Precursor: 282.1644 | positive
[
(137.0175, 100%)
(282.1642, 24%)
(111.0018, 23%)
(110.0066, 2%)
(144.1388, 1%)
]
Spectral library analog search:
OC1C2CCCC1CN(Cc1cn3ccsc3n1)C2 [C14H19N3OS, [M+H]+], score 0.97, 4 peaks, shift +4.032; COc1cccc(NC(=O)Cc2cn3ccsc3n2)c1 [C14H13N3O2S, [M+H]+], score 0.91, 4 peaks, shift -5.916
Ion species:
[M+H]+
Which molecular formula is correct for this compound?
C14H23N3OS
Structure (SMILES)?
CC(C)(C)CN(CCCO)Cc1cn2ccsc2n1
Which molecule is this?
3-[(2,2-dimethylpropyl)({imidazo[2,1-b][1,3]thiazol-6-yl}methyl)amino]propan-1-ol
MS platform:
Bruker timsTOF Pro 2
CE:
20/40/60 eV combined
